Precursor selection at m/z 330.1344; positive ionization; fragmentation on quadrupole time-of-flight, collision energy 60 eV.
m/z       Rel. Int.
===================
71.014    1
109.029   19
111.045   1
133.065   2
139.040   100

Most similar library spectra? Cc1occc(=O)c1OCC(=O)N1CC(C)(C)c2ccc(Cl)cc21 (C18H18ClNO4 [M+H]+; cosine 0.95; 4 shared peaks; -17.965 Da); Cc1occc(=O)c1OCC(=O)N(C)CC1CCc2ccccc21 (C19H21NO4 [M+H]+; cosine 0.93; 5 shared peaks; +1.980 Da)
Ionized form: [M+H]+
Which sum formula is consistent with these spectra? C18H19NO5
Calculated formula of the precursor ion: C18H20NO5+
What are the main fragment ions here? 139.040 C7H7O3+; 109.029 C6H5O2+
Tentative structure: COC1(c2ccccc2)CN(C(=O)COc2c(C)occc2=O)C1
